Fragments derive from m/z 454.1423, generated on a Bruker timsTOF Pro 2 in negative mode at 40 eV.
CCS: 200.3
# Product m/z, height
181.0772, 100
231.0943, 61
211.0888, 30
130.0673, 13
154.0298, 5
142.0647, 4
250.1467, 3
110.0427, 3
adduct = [M+HCOO]-
fragments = 231.0943 C13H12FN2O-; 181.0772 C12H9N2-; 154.0298 C10H4NO-
formula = C22H20FN3O4
rdbe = 14
groups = amide; benzene ring; pyrazole; aryl fluoride
smiles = O=C(NCc1ccc2c(c1)OCO2)C1CCOC1c1cnn(-c2ccccc2F)c1
name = (2S,3S)-N-[(1,3-dioxaindan-5-yl)methyl]-2-[1-(2-fluorophenyl)-1H-pyrazol-4-yl]oxolane-3-carboxamide
